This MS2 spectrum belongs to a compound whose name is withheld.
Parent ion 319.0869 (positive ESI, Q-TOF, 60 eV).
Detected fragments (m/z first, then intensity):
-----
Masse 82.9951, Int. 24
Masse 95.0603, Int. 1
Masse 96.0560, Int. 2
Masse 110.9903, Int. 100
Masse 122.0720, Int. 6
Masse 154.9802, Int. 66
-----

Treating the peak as [M+H]+ leaves a neutral of 319.0869 - 1.0073 = 318.0796 Da.
formula_candidates=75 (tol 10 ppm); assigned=C14H14N4O3S; error=+3.0 ppm; rdbe=10
Fragment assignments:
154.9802 C6H3O3S+, loss of C8H12N4
122.0720 C6H8N3+, loss of C8H7NO3S
110.9903 C5H3OS+, loss of C9H12N4O2
82.9951 C4H3S+, loss of C10H12N4O3
The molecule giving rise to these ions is O=C(O)c1ccc(C(=O)N2CCN(c3ncccn3)CC2)s1 (C14H14N4O3S).
